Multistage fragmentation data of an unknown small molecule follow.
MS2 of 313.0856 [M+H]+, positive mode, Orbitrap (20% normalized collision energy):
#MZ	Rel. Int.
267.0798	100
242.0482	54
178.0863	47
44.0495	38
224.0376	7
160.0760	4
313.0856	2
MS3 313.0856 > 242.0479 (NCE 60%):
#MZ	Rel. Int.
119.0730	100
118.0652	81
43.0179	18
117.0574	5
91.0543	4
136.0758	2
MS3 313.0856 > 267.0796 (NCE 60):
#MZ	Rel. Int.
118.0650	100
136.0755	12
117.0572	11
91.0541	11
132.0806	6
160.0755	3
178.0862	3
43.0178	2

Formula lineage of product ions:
C13H17N2O5S+ -(C3H5NO)-> C10H12NO4S+
C13H17N2O5S+ -(CH2O2)-> C12H15N2O3S+
Neutral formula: C13H16N2O5S
2D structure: CC(=O)N1CCc2ccc(S(=O)(=O)N(C)CC(=O)O)cc21
